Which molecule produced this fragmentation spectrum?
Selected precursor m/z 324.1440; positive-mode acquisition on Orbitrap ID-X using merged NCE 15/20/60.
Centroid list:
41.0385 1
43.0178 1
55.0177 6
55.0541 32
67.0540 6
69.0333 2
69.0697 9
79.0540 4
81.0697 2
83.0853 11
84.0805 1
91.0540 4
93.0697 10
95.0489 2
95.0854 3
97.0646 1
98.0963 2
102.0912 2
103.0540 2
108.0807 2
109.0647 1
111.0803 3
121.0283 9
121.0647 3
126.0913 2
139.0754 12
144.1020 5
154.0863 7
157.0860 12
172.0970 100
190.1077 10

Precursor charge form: [M+H]+. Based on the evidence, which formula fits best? C16H21NO6. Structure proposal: COC(=O)c1ccc(OC(=O)CCCCCCC(=O)NO)cc1. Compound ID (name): Remetinostat.
